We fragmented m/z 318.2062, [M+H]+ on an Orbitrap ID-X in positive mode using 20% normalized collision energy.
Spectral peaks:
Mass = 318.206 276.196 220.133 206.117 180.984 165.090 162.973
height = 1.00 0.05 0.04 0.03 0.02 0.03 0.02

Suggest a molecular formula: C19H27NO3. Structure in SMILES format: c1c2c(cc(OC)c1OC)C1C(CC(C)C)C(=O)CCN1CC2.
